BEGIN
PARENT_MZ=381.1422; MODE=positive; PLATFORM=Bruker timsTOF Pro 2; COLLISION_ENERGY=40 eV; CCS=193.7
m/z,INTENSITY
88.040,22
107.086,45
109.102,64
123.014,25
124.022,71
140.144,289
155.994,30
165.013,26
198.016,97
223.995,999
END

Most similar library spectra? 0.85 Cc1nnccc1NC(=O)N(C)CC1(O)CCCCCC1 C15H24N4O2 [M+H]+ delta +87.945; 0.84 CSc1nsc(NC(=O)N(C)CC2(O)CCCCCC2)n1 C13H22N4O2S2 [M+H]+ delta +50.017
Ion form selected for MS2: [M+H]+
What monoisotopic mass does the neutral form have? 380.1341
What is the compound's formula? C17H24N4O2S2
Library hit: 1-[(1-hydroxycycloheptyl)methyl]-1-methyl-3-[3-(3-methylthiophen-2-yl)-1,2,4-thiadiazol-5-yl]urea
Which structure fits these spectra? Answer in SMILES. Cc1ccsc1-c1nsc(NC(=O)N(C)CC2(O)CCCCCC2)n1
